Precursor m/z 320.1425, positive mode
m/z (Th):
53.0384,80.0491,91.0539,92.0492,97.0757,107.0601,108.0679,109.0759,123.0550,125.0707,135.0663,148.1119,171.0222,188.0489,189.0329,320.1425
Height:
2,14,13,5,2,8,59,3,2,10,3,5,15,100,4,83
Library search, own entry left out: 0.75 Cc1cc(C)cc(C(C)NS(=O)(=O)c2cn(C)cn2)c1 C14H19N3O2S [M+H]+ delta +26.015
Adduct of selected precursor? [M+H]+
Calculate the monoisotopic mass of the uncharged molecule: 319.1354
Which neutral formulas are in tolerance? C15H23ClFNO3 (+0.5 ppm), C16H21N3O2S (-0.7 ppm), C9H18FN9OS (+4.1 ppm); 22 CHNOPSFCl formulas within 5 ppm
What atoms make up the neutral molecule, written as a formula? C16H21N3O2S
What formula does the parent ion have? C16H22N3O2S+
Q: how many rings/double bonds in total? 8
Structure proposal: Cc1cc(S(=O)(=O)NC(C)CCc2ccccc2)cnc1N
Instrument: Orbitrap ID-X
Collision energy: merged NCE 20/45/60
